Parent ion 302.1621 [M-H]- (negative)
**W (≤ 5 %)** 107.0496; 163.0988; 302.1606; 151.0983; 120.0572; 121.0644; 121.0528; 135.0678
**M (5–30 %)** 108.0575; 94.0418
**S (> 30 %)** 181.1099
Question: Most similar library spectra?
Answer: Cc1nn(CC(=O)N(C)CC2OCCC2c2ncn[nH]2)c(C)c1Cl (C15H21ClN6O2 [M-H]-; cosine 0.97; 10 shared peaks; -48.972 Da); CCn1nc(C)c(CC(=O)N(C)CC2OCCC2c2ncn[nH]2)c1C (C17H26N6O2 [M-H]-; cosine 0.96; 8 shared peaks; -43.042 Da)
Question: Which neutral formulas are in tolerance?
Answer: C15H21N5O2 (-0.5 ppm), C12H25ClF3N3 (+1.5 ppm), C10H21F4N5O (+3.8 ppm), C14H25NO6 (+3.9 ppm), C13H26N3O3P (-5.9 ppm); 14 CHNOPSFCl formulas within 10 ppm
Question: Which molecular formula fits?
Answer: C15H21N5O2
Question: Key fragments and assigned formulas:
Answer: 181.1099 C8H13N4O-; 108.0575 C5H6N3-; 94.0418 C4H4N3-
Question: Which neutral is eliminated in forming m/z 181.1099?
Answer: C7H7NO
Question: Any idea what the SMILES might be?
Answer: CCc1[nH]ccc1C(=O)N(C)CC1OCCC1c1ncn[nH]1
Question: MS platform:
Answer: Bruker timsTOF Pro 2
Question: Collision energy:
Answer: 20/40/60 eV combined
Question: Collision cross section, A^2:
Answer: 168.1
